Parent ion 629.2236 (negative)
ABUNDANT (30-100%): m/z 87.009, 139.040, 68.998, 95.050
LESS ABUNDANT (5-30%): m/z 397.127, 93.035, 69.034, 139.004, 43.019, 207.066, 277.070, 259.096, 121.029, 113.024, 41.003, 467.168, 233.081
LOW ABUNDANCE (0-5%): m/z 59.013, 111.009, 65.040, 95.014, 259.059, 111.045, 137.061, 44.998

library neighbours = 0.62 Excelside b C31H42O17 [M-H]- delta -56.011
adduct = [M-H]-
neutral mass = 630.2312
formula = C32H38O13
fragments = 139.040 C7H7O3-, 87.009 C3H3O3-, 68.998 C3HO2-
np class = Terpenoids / Monoterpenoids
smiles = CC=C1C(OC2OC(CO)C(O)C(O)C2O)OC=C(C(=O)OCCc2ccc(O)cc2)C1CC(=O)OCCc1ccc(O)cc1
main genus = Fraxinus
instrument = Orbitrap ID-X, MSn scans merged into one pseudo-MS2
collision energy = NCE 20/30/40/60 merged
